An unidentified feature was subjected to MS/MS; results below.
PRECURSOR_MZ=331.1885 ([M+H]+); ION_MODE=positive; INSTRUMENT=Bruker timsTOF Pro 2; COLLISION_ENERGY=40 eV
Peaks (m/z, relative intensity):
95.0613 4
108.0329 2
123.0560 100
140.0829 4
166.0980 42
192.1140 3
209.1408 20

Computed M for [M+H]+: 331.1885 - 1.0073 = 330.1812
38 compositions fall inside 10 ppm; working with C16H22N6O2 (+2.4 ppm; RDBE 9).
Sub-formulas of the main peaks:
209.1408 C10H17N4O+, loss of C6H6N2O
166.0980 C8H12N3O+, loss of C8H11N3O
140.0829 C6H10N3O+, loss of C10H13N3O
123.0560 C6H7N2O+, loss of C10H16N4O
95.0613 C5H7N2+, loss of C11H16N4O2
Proposed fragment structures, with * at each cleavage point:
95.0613 *c1cn[nH]c1CC
Result: 2-[4-(5-ethyl-1H-pyrazole-4-carbonyl)piperazin-1-yl]-4-methoxy-6-methylpyrimidine | C16H22N6O2 | c1n[nH]c(CC)c1C(=O)N1CCN(c2nc(C)cc(OC)n2)CC1
